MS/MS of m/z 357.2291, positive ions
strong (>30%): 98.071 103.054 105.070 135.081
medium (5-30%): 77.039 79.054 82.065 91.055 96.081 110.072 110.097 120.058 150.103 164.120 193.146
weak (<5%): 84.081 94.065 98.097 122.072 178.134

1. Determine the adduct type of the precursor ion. [M+H]+
2. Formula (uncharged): C20H28N4O2
3. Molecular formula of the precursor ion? C20H29N4O2+
4. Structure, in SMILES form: n1(CC2CCCN(C(=O)COc3ccccc3CC)C2)nc(C)nc1C
5. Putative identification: 1-{3-[(3,5-dimethyl-1H-1,2,4-triazol-1-yl)methyl]piperidin-1-yl}-2-(2-ethylphenoxy)ethan-1-one
6. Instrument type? Bruker timsTOF Pro 2
7. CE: 60 eV
8. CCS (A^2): 184.4
